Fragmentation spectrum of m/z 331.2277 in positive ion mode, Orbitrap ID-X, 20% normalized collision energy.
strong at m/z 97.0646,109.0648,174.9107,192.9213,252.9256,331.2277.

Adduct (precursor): [M+H]+. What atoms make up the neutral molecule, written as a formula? C21H30O3. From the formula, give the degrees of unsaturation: 7. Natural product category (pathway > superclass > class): Terpenoids > Steroids. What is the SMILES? CC(=O)C1(O)CCC2C3CCC4=CC(=O)CCC4(C)C3CCC21C. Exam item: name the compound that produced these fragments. hydroxyprogesterone. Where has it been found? Homo sapiens.
